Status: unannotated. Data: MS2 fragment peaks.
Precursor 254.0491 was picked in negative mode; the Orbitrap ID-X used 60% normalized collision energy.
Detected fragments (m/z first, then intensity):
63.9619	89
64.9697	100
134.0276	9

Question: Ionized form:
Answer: [M-H]-
Question: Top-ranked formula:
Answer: C11H13NO4S
Question: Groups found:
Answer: carboxylic acid, sulfonamide, benzene ring
Question: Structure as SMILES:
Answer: C=CCN(C)S(=O)(=O)c1cccc(C(=O)O)c1
